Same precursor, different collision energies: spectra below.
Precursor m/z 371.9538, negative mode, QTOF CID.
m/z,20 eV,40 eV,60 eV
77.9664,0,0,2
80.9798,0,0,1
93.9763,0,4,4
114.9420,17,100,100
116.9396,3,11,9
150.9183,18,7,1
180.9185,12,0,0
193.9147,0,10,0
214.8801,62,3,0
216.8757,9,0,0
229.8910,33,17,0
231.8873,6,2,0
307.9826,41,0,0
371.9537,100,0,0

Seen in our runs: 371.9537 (C11H12Cl2NO5S2-) tops the low-energy scan, 114.9420 (C4ClS-) tops the high-energy scan.
{"adduct": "[M-H]-", "formula": "C11H13Cl2NO5S2", "smiles": "O=C(O)C(CC1CCOC1)NS(=O)(=O)c1cc(Cl)sc1Cl"}
